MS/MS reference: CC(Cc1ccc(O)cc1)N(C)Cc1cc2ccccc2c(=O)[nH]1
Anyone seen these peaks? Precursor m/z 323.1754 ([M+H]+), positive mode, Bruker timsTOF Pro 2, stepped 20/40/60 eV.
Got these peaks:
77.0396 = 8 C6H5+
79.0552 = 2 C6H7+
103.0549 = 18 C8H7+
107.0500 = 78 C7H7O+
130.0659 = 6 C9H8N+
131.0502 = 33 C9H7O+
135.0813 = 33 C9H11O+
158.0609 = 95 C10H8NO+
189.1030 = 33 C11H13N2O+
274.1227 = 2 C19H16NO+
292.1344 = 3 C19H18NO2+
323.1760 = 100 C20H23N2O2+
CCS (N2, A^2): 174.1
